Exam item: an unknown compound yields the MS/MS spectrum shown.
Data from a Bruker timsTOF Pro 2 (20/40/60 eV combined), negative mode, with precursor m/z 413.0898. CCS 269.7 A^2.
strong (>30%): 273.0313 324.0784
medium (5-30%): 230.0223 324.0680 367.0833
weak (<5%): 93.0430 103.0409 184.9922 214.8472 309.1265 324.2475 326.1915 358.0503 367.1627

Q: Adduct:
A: [M+HCOO]-
Q: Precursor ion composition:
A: C16H19Cl2N6O3-
Q: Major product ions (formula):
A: 367.0833 C15H17Cl2N6O-, 273.0313 C10H11Cl2N4O-
Q: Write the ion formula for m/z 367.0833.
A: C15H17Cl2N6O-
Q: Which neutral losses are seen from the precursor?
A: CH2O2 (formic acid from the adduct) to 367.0833
Q: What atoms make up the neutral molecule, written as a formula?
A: C15H18Cl2N6O
Q: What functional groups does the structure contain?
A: urea; pyridine; piperazine; pyrazole; aryl chloride
Q: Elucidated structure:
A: Cc1n[nH]cc1CNC(=O)N1CCN(c2ncc(Cl)cc2Cl)CC1
